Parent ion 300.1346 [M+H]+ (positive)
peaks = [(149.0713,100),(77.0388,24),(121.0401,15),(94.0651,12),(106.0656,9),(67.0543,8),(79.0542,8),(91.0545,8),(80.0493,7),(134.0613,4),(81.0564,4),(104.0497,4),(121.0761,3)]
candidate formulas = C16H17N3O3 (+1.1 ppm), C11H18ClN7O (+4.0 ppm), C15H22ClNO3 (-5.0 ppm), C11H23FNO5P (-8.2 ppm), C10H22ClN3O5 (+8.4 ppm); 31 CHNOPSFCl formulas within 10 ppm
formula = C16H17N3O3
fragments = 149.0713 C8H9N2O+; 121.0401 C6H5N2O+; 106.0656 C7H8N+; 94.0651 C6H8N+; 77.0388 C6H5+
groups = carboxylic acid; amide; benzene ring; pyrazole
smiles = c12c(C(=O)Nc3ccc(C(=O)O)cc3C)n[nH]c1CCCC2
name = 3-methyl-4-(4,5,6,7-tetrahydro-1H-indazole-3-amido)benzoic acid
instrument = Bruker timsTOF Pro 2
collision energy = 60 eV
ccs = 174.2
